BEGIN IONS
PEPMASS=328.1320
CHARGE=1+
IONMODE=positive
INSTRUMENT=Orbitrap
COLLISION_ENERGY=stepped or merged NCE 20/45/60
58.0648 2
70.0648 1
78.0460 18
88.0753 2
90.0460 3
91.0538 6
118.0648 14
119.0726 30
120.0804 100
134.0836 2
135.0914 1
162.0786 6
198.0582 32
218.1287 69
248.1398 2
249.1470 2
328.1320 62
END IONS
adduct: [M+H]+
neutral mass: 327.1253
formula: C14H21N3O4S
fragments: 218.1287 C12H16N3O+, 198.0582 C9H12NO2S+, 162.0786 C9H10N2O+, 120.0804 C8H10N+, 119.0726 C8H9N+, 118.0648 C8H8N+, 91.0538 C7H7+, 78.0460 C6H6+
smiles: CN(c1cccc(CNC(=O)NC2(C)COC2)c1)S(C)(=O)=O
name: 1-{[3-(N-methylmethanesulfonamido)phenyl]methyl}-3-(3-methyloxetan-3-yl)urea
